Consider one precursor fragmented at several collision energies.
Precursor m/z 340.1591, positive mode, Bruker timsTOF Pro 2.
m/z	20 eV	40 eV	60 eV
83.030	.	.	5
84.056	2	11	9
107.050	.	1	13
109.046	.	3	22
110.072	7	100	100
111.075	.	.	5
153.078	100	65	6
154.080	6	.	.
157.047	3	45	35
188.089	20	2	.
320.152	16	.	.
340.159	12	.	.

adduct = [M+H]+
formula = C15H19F2N5O2
smiles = CC(NC(=O)N(C)Cc1cccc(OC(F)F)c1)c1nncn1C
